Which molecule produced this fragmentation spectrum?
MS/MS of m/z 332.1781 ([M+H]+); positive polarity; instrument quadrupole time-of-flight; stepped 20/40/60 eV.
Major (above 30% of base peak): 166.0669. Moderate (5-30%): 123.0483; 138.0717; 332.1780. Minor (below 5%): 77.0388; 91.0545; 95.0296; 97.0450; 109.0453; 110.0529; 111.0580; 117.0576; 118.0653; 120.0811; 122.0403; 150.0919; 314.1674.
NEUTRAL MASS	331.1696
PRECURSOR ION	C18H23FN3O2+
FRAGMENTS	166.0669 C9H9FNO+; 138.0717 C8H9FN+; 123.0483 C7H6FN+; 109.0453 C7H6F+; 91.0545 C7H7+
DIAGNOSTIC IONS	109.0453 = fluorobenzyl; 77.0388 = phenyl
FORMULA	C18H22FN3O2
RDBE	9
GROUPS	amide, methoxy, aniline nitrogen, benzene ring, pyridine, aryl fluoride
SMILES	COc1c(C)cnc(CNC(=O)c2ccc(N(C)C)c(F)c2)c1C
